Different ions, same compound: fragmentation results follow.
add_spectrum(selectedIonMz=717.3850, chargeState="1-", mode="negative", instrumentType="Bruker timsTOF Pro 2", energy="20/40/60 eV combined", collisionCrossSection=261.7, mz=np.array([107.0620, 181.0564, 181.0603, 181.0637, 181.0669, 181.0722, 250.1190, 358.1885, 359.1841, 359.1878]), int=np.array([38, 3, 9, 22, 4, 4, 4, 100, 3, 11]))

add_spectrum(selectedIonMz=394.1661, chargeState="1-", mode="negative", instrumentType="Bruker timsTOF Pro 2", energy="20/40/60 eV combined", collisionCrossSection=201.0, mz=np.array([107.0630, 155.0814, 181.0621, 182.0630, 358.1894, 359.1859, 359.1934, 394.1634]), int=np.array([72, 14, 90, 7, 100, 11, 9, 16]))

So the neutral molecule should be 359.1961 from 717.3850 as [2M-H]-, 359.1967 from 394.1661 as [M+Cl]-.
What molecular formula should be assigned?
C18H25N5O3
Peak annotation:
from the [M+Cl]- precursor, 358.1894 C18H24N5O3-, 155.0814 C7H11N2O2-
Enter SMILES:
c1(C)cnccc1NC(=O)NC(c1nc(C(C)C)no1)C1CCOCC1
